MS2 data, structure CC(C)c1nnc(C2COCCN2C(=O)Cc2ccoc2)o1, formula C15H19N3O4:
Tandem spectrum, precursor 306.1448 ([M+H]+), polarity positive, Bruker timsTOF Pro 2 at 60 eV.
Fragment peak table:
>30%: 81.034 [C5H5O+], 86.060 [C4H8NO+], 113.071 [C5H9N2O+]
